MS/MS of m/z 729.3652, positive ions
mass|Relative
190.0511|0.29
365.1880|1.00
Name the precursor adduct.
[2M+H]+
Calculate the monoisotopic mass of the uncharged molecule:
364.1787
What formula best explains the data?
C22H24N2O3
Which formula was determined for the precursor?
C44H49N4O6+
Substructure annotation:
amide, carbamate, benzene ring, pyrrolidine
What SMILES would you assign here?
C(=O)(c1ccc(N2CCOC2=O)cc1)N1CCC(c2cc(C)cc(C)c2)C1
Which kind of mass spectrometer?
Bruker timsTOF Pro 2
Energy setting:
20/40/60 eV combined
Collision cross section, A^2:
284.7
